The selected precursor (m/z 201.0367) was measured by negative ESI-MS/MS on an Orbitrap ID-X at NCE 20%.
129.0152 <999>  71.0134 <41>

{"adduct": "[M-H]-", "candidate_formulas": "C7H10F4S (+0.2 ppm), C9H8F2O3 (-0.9 ppm), C5H7FN6S (+1.4 ppm), C12H7FO2 (+4.8 ppm); 6 CHNOPSFCl formulas within 5 ppm", "formula": "C9H8F2O3", "fragments": "129.0152 C6H3F2O-, 71.0134 C3H3O2-", "smiles": "CC(Oc1ccc(F)c(F)c1)C(=O)O", "name": "2-(3,4-difluorophenoxy)propanoic acid"}
